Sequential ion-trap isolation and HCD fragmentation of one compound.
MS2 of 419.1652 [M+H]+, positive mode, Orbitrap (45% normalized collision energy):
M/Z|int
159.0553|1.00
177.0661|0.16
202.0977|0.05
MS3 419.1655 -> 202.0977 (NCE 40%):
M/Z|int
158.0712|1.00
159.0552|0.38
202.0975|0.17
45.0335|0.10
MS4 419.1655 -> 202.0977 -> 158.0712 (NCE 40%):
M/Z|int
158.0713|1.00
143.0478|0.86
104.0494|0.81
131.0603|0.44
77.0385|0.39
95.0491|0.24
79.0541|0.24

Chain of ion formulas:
C22H23N6OS+ -(C11H11N3S)-> C11H12N3O+ -(C2H4O)-> C9H8N3+
1. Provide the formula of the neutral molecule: C22H22N6OS
2. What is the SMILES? Cc1csc(-c2ccc(N3CCN(C(=O)c4nn(C)c5ccccc45)CC3)nc2)n1
3. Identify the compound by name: 1-METHYL-3-{4-[5-(4-METHYL-1,3-THIAZOL-2-YL)PYRIDIN-2-YL]PIPERAZINE-1-CARBONYL}-1H-INDAZOLE
